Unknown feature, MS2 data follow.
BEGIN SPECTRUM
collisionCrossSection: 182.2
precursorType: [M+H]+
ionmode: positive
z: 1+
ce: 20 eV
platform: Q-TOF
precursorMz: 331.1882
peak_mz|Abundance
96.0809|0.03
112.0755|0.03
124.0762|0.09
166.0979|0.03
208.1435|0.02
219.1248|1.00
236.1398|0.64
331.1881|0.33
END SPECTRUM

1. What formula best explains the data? C16H22N6O2
2. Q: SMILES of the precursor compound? C(C)Cc1nc(CN2CCC(C(=O)Nc3ncccn3)CC2)no1
